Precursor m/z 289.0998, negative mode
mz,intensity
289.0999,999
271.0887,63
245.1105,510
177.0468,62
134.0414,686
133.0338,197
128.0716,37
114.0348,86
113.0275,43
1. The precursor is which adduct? [M-H]-
2. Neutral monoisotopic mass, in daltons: 290.1067
3. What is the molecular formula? C15H15FN2O3
4. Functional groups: carboxylic acid, amide, benzene ring, indole, piperidine, aryl fluoride
5. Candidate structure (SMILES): O=C(O)C1CCN(C(=O)c2cc3cc(F)ccc3[nH]2)CC1
6. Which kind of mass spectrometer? Bruker timsTOF Pro 2
7. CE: 20/40/60 eV combined
8. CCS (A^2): 164.9
